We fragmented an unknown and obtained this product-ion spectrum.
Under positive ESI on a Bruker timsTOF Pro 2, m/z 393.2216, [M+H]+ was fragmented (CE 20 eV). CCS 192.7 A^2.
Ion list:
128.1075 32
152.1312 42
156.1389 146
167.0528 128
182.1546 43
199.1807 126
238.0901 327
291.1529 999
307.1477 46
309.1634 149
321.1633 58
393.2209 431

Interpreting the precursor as [M+H]+ gives M = 393.2216 - 1.0073, i.e. 392.2143 Da.
Formula: C21H32N2O3S, +2.4 ppm, RDBE 7 (one of 60 candidates at 10 ppm).
Peak-by-peak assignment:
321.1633 C17H25N2O2S+, loss of C4H8O
309.1634 C16H25N2O2S+, loss of C5H8O
307.1477 C16H23N2O2S+, loss of C5H10O
291.1529 C16H23N2OS+, loss of C5H10O2
238.0901 C12H16NO2S+, loss of C9H17NO
199.1807 C11H23N2O+, loss of C10H10O2S
182.1546 C11H20NO+, loss of C10H13NO2S
167.0528 C9H11OS+, loss of C12H22N2O2
156.1389 C9H18NO+, loss of C12H15NO2S
Portions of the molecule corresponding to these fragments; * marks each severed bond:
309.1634 *N1CCN(C(=O)C(C)Sc2ccc(OC)cc2)C(C)(C)C1
307.1477 *N1CCN(C(=O)C(C)Sc2ccc(OC)cc2)C(C)(C)C1
238.0901 *CCN(*)C(=O)C(C)Sc1ccc(OC)cc1
199.1807 *N1CCN(C(=O)C(C)(C)C)CC1(C)C
The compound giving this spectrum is 1-(4-{2-[(4-methoxyphenyl)sulfanyl]propanoyl}-3,3-dimethylpiperazin-1-yl)-2,2-dimethylpropan-1-one, C21H32N2O3S, SMILES COc1ccc(SC(C)C(=O)N2CCN(C(=O)C(C)(C)C)CC2(C)C)cc1.
